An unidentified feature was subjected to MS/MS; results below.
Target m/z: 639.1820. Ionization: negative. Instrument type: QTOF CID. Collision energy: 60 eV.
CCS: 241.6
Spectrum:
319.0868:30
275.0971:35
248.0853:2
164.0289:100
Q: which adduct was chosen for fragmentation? [2M-H]-. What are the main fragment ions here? 319.0868 C14H15N4O3S-; 275.0971 C13H15N4OS-; 164.0289 C7H6N3S-. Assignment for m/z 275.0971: C13H15N4OS-. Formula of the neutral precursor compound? C14H16N4O3S. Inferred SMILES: N1(C(=O)c2csc(-c3cnn(C)c3)n2)CCCC(C(=O)O)C1.
